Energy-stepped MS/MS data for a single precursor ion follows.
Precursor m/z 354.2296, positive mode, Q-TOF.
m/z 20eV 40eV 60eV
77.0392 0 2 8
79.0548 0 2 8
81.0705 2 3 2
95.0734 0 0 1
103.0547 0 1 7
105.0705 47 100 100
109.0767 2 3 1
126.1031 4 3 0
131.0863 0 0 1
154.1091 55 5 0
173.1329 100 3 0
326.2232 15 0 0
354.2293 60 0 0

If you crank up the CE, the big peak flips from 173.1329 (C13H17+) to 105.0705 (C8H9+).
adduct	[M+H]+
formula	C20H27N5O
name	2-cyclopentyl-2-(2-methylphenyl)-1-[4-(2H-1,2,3,4-tetrazol-5-yl)piperidin-1-yl]ethan-1-one
smiles	Cc1ccccc1C(C(=O)N1CCC(c2nn[nH]n2)CC1)C1CCCC1
